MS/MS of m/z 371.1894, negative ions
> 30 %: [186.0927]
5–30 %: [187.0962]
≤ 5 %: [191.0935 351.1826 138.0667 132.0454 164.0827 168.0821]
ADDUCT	[M-H]-
FORMULA	C20H25FN4O2
SMILES	COCc1nc2n(n1)CC(NC(=O)C1(c3ccccc3F)CCCC1)CC2
INSTRUMENT	Bruker timsTOF Pro 2
COLLISION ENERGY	40 eV
CCS	192.2
